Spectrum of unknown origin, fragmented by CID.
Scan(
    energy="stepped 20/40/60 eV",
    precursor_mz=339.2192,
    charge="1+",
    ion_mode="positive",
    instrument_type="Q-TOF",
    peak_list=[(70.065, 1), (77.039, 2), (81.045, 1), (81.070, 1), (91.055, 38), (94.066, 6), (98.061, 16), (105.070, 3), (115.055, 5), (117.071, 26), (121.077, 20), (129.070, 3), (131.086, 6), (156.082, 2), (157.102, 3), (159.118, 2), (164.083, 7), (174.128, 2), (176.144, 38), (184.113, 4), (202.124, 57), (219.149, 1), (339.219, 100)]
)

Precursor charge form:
[M+H]+
Deduce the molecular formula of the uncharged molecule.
C20H26N4O
Elucidated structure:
O=C(NC1CCc2[nH]ncc2C1)N1CCCC1CCc1ccccc1
